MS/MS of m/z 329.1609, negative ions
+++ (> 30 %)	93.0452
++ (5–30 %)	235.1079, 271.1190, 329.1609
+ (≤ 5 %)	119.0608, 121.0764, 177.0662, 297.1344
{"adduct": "[M-H]-", "candidate_formulas": "C11H23N8O2P (+0.1 ppm), C12H22F4N4O2 (+0.9 ppm), C9H26N6O5S (-1.1 ppm), C17H22N4O3 (-3.1 ppm); 20 CHNOPSFCl formulas within 5 ppm", "formula": "C17H22N4O3", "smiles": "COCCOc1cc(CNC(=O)C2CCc3nc[nH]c3C2)ccn1", "instrument": "Orbitrap ID-X", "collision_energy": "NCE 45"}
